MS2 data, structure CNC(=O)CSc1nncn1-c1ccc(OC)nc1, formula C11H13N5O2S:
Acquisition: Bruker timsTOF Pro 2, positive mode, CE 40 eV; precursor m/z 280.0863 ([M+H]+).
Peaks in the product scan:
- +++ (above 30% of base peak): 167.028
- ++ (5-30%): 152.005 169.024 177.078 221.050 249.043
- + (below 5%): 150.066 162.067 194.038 206.026
CCS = 161.7
